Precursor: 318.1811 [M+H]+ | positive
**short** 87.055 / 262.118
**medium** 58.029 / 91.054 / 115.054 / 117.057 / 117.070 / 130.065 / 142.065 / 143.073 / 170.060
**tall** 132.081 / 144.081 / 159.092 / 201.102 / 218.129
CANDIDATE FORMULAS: C17H23N3O3 (-0.4 ppm), C9H25ClFN7O2 (-1.3 ppm), C14H27ClF3NO (+1.6 ppm), C12H24ClN7O (+2.3 ppm), C10H23N9OS (-2.5 ppm); 13 CHNOPSFCl formulas within 5 ppm
FORMULA: C17H23N3O3
FRAGMENTS: 218.129 C12H16N3O+; 201.102 C12H13N2O+; 144.081 C10H10N+
SMILES: C(C)(C)(C)OC(=O)NC(Cc1c[nH]c2ccccc12)C(=O)NC
NAME: Tert-butyl N-[2-(1H-indol-3-yl)-1-(methylcarbamoyl)ethyl]carbamate
INSTRUMENT: Orbitrap ID-X, MSn scans merged into one pseudo-MS2
COLLISION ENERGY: stepped or merged NCE 15/20/40/60
